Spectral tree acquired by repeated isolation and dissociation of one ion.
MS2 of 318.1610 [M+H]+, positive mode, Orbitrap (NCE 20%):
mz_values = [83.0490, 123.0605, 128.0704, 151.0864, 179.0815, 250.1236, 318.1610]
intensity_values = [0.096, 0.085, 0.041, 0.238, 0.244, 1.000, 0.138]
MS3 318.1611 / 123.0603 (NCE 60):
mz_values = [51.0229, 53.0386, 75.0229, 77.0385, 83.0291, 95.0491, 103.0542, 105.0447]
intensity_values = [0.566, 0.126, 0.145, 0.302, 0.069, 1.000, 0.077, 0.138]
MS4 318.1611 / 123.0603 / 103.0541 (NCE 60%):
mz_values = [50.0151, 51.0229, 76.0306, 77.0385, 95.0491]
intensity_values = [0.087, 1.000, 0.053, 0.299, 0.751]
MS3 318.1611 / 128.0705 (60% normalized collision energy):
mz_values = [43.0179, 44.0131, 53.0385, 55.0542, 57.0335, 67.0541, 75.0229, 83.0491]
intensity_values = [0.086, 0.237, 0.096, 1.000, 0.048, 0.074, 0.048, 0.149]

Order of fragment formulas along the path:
C17H21FN3O2+, minus C9H13N3O2 gives C8H8F+, minus FH gives C8H7+
C17H21FN3O2+, minus C11H11FN2 gives C6H10NO2+
Neutral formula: C17H20FN3O2. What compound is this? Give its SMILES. Cc1ccc(CNC(=O)C2OCCC2Cn2cccn2)cc1F. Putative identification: rac-(2R,3R)-N-[(3-fluoro-4-methylphenyl)methyl]-3-[(1H-pyrazol-1-yl)methyl]oxolane-2-carboxamide.
